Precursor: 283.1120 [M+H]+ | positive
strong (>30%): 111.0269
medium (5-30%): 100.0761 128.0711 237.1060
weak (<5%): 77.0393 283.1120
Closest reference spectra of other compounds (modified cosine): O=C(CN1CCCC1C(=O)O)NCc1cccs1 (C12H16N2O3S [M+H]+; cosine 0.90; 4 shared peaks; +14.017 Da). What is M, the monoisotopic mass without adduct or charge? 282.1038. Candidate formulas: C8H13F3N6O2 (-1.7 ppm), C11H23O4PS (-2.6 ppm), C13H18N2O3S (+3.2 ppm), C11H20F2N2S2 (+4.0 ppm), C13H21ClF2S (+9.5 ppm); 31 CHNOPSFCl formulas within 10 ppm. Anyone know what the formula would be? C13H18N2O3S. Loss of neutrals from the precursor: CH2O2 (formic acid (or H2O + CO)) to 237.1060. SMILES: Cc1ccsc1CNC(=O)CN1CCCC1C(=O)O. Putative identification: 1-({[(3-methylthiophen-2-yl)methyl]carbamoyl}methyl)pyrrolidine-2-carboxylic acid. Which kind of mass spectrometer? Bruker timsTOF Pro 2. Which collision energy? stepped 20/40/60 eV. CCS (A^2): 168.4.
